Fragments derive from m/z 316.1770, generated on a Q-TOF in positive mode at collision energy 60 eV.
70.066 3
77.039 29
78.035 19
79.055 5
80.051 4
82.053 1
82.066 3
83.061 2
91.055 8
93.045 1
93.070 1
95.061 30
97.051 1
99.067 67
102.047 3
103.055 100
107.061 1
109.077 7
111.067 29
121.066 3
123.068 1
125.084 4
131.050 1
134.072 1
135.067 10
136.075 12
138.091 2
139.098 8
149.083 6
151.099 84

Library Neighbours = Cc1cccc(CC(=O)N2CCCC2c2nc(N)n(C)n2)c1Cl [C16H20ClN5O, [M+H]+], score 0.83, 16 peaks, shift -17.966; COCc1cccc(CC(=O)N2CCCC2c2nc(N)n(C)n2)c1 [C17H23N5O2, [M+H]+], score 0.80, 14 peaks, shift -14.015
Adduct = [M+H]+
Formula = C16H21N5O2
Fragments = 151.099 C7H11N4+; 136.075 C8H10NO+; 135.067 C6H7N4+; 111.067 C4H7N4+; 103.055 C8H7+; 99.067 C3H7N4+; 78.035 C5H4N+; 77.039 C6H5+
Groups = amide, alcohol, benzene ring, pyrrolidine
Name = 1-[2-(5-amino-1-methyl-1H-1,2,4-triazol-3-yl)pyrrolidin-1-yl]-3-hydroxy-2-phenylpropan-1-one
Smiles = Cn1nc(C2CCCN2C(=O)C(CO)c2ccccc2)nc1N
